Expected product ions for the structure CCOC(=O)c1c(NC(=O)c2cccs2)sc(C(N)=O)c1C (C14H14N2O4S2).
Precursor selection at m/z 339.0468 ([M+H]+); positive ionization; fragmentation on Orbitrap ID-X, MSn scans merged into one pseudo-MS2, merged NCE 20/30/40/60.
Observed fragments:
[110.990 100, 293.005 26, 339.046 17, 275.978 13, 82.995 10, 322.020 9, 212.038 6, 249.999 6]
